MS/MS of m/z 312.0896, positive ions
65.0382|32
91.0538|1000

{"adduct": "[M+H]+", "neutral_mass": "311.0825", "formula": "C17H14ClN3O", "fragments": "91.0538 C7H7+", "rdbe": "12", "smiles": "O=c1c(Cl)c(NCc2ccccc2)cnn1-c1ccccc1", "name": "5-(benzylamino)-4-chloro-2-phenylpyridazin-3-one", "instrument": "Orbitrap ID-X", "collision_energy": "60% (normalized)"}
